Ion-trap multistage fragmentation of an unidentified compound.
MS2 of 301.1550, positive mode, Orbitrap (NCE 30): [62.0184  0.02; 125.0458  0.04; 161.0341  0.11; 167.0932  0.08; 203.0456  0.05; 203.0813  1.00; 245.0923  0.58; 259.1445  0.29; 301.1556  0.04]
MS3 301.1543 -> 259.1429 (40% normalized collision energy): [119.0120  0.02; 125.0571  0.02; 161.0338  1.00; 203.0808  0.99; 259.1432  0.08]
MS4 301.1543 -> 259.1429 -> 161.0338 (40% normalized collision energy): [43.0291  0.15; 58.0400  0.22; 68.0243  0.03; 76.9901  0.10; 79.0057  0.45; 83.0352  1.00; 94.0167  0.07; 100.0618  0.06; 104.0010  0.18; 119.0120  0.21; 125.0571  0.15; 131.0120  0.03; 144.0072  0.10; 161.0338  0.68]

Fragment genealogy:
C12H22ClN6O+ -(C2H2O)-> C10H20ClN6+
1. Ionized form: [M+H]+
2. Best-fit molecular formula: C12H21ClN6O
3. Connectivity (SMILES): C(CC)CN(NC(C)=O)c1nc(Cl)nc(NC(C)C)n1
